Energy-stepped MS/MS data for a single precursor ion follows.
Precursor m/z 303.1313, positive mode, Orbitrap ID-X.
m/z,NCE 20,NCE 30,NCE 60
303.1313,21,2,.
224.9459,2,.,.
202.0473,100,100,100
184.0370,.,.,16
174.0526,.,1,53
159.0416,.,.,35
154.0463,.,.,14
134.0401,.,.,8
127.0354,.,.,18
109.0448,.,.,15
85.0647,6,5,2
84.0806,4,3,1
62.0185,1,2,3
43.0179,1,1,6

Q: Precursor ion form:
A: [M+H]+
Q: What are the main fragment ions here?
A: 202.0473 C9H7F3NO+; 184.0370 C9H5F3N+; 174.0526 C8H7F3N+; 159.0416 C8H6F3+; 154.0463 C8H6F2N+; 127.0354 C7H5F2+
Q: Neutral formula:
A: C14H17F3N2O2
Q: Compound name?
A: 2-(methylamino)-N-(3-methyloxolan-3-yl)-5-(trifluoromethyl)benzamide
Q: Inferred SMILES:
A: CNc1ccc(C(F)(F)F)cc1C(=O)NC1(C)CCOC1
